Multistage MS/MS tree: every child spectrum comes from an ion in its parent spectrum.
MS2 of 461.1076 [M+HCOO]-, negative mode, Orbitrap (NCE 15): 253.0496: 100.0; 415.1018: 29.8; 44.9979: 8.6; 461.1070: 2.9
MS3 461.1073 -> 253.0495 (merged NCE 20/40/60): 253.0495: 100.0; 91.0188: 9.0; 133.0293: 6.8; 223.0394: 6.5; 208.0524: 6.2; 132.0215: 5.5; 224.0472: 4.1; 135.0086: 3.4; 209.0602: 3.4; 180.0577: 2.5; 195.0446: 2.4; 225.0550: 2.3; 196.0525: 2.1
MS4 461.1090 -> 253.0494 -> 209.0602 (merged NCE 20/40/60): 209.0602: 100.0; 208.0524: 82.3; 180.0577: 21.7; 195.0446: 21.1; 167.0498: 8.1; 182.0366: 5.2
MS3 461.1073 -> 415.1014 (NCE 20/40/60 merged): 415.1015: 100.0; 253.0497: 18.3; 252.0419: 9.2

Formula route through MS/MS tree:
C22H21O11- -(C7H12O7)-> C15H9O4- -(CO2)-> C14H9O2-
C22H21O11- -(CH2O2)-> C21H19O9-
FORMULA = C21H20O9
NP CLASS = Shikimates and Phenylpropanoids; Isoflavonoids; Isoflavones
SMILES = O=c1c(-c2ccc(O)cc2)coc2cc(OC3OC(CO)C(O)C(O)C3O)ccc12
NAME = Daidzin
